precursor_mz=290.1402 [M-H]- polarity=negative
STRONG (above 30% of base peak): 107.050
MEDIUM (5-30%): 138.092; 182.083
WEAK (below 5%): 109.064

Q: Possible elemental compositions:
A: C16H21NO4 (+1.4 ppm), C9H18FN7O3 (+6.7 ppm), C7H20F3N7S (+7.5 ppm), C16H22ClN3 (-9.4 ppm); 17 CHNOPSFCl formulas within 10 ppm
Q: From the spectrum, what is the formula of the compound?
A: C16H21NO4
Q: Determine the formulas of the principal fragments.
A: 182.083 C9H12NO3-; 138.092 C8H12NO-; 107.050 C7H7O-
Q: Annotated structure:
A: c1(OCCC(=O)N2CCCC(C(=O)O)C2)cccc(C)c1
Q: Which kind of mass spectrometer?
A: Bruker timsTOF Pro 2
Q: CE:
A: 40 eV
Q: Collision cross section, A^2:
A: 170.9
